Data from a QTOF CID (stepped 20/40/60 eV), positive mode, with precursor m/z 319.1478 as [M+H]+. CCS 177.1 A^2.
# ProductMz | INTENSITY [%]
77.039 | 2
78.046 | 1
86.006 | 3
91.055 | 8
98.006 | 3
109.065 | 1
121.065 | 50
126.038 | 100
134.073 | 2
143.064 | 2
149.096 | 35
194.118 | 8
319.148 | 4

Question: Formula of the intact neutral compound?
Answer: C17H22N2O2S
Question: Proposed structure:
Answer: N(C(=O)C(CC)c1ccc(OC)cc1)C(C)(C)c1nccs1
